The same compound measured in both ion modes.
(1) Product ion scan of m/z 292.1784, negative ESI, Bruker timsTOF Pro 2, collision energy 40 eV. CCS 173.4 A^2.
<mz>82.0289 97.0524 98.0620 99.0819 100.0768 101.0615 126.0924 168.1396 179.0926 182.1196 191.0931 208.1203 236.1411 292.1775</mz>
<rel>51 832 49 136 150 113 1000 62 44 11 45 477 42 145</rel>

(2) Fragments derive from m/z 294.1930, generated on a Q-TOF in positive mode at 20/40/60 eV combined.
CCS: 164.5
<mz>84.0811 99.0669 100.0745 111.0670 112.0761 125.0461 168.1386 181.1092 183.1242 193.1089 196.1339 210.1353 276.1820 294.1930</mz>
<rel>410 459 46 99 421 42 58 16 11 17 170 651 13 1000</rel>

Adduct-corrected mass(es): 293.1857 from 292.1784 as [M-H]-; 293.1857 from 294.1930 as [M+H]+.
FORMULA: C14H23N5O2
FRAGMENTS: from the [M-H]- precursor, 208.1203 C9H14N5O-; 126.0924 C7H12NO-; 100.0768 C5H10NO-; 99.0819 C6H11O-; 97.0524 C3H5N4-
SMILES: CCC(C)C(=O)N1CCCC(C(=O)Nc2ncnn2C)C1
